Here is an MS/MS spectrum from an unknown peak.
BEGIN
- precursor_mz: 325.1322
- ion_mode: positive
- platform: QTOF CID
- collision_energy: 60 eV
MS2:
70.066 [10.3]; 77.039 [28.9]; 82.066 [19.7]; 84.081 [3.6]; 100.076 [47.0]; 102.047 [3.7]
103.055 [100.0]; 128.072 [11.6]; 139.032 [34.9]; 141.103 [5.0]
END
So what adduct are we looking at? [M+H]+
Which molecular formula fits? C16H21ClN2O3
Predicted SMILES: CC(c1ccc(Cl)cc1)N(C)C(=O)CN1CCCC1C(=O)O
